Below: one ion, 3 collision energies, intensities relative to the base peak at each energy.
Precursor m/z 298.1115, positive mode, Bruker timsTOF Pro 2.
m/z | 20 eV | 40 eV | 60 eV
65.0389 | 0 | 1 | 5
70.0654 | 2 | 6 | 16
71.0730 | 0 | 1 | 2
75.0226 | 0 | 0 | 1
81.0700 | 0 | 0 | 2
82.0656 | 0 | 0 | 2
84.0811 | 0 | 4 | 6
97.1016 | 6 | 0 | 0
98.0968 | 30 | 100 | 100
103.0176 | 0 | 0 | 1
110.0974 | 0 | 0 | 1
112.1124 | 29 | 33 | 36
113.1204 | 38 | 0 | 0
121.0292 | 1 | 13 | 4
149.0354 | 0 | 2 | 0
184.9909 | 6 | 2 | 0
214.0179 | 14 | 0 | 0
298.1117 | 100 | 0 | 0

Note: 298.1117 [C14H20NO4S+] is the top peak at low CE, replaced by 98.0968 [C6H12N+] once the energy is high.
1. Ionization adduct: [M+H]+
2. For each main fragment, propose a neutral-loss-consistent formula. 214.0179 C8H8NO4S+; 121.0292 C7H5O2+; 113.1204 C7H15N+; 112.1124 C7H14N+; 98.0968 C6H12N+; 70.0654 C4H8N+
3. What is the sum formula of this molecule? C14H19NO4S
4. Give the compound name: 3-[(3,5-dimethylpiperidin-1-yl)sulfonyl]benzoic acid
5. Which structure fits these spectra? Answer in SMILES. CC1CC(C)CN(S(=O)(=O)c2cccc(C(=O)O)c2)C1
